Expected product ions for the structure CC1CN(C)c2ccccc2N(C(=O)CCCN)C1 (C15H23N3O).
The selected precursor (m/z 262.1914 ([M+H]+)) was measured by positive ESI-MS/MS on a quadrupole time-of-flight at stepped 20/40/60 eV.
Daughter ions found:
86.060	5
119.061	20
131.063	5
132.069	4
133.077	14
135.092	7
145.077	4
146.084	3
147.093	22
159.092	4
162.116	9
173.108	13
175.124	14
177.139	41
244.182	11
245.166	100
CCS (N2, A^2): 268.6
